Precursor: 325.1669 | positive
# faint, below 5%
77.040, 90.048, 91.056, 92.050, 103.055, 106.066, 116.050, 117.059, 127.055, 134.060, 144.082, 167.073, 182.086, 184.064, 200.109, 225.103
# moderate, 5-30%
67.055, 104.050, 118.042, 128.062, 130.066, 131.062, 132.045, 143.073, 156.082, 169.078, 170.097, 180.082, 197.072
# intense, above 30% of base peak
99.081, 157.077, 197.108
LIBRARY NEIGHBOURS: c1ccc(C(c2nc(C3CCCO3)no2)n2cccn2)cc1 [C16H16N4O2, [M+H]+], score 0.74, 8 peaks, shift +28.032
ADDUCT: [M+H]+
CANDIDATE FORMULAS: C10H22ClFN8O (+2.2 ppm), C18H20N4O2 (+3.1 ppm), C18H28OS2 (+4.5 ppm), C15H24ClF3N2 (+5.0 ppm); 33 CHNOPSFCl formulas within 10 ppm
FORMULA: C18H20N4O2
SMILES: COC1(c2noc(C(c3ccccc3)n3cccn3)n2)CCCC1
INSTRUMENT: Bruker timsTOF Pro 2
COLLISION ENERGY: 40 eV
